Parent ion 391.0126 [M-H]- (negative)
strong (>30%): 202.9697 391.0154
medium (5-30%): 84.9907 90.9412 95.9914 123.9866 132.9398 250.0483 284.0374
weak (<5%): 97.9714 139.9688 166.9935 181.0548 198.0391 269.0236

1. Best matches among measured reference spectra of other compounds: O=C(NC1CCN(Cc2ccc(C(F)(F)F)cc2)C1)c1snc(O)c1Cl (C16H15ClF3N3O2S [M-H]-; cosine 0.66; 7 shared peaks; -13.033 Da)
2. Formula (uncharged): C15H12ClF3N2O3S
3. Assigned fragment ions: 132.9398 C3ClNOS-, 84.9907 CF3O-
4. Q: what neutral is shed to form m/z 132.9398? C12H11F3NO2
5. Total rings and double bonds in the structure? 9
6. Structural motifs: amide; benzene ring; trifluoromethyl; aryl chloride
7. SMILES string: c1(O)nsc(C(=O)NC2CC(c3cccc(OC(F)(F)F)c3)C2)c1Cl
8. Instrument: Bruker timsTOF Pro 2
9. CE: 40 eV
10. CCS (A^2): 195.7
